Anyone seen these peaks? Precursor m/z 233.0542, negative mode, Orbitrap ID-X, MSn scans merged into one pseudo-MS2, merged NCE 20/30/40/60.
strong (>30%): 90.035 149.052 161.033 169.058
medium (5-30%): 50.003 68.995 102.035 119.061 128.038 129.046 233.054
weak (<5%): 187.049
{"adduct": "[M-H]-", "neutral_mass": "234.0616", "precursor_ion": "C9H8F3N2O2-", "fragments": "169.058 C8H7F2N2-, 161.033 C6H4F3N2-, 149.052 C8H6FN2-, 129.046 C8H5N2-, 128.038 C8H4N2-, 119.061 C7H7N2-, 90.035 C6H4N-, 68.995 CF3-", "formula": "C9H9F3N2O2", "rdbe": "5", "groups": "carboxylic acid; pyrazole; trifluoromethyl", "smiles": "O=C(O)Cn1nc(C(F)(F)F)c2c1CCC2"}
